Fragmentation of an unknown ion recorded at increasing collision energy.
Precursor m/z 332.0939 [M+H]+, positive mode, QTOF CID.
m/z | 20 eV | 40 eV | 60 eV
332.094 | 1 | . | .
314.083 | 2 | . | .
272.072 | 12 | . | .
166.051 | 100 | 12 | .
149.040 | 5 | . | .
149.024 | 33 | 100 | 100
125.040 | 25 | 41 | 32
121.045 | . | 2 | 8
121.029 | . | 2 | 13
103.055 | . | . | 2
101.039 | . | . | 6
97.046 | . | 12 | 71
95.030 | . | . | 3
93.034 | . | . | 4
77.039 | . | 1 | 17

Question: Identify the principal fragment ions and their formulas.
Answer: 272.072 C15H11FNO3+, 149.024 C8H5O3+, 97.046 C6H6F+
Question: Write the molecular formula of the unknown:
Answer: C17H14FNO5
Question: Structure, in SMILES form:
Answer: O=C(O)CC(NC(=O)c1cccc2c1OCO2)c1ccc(F)cc1
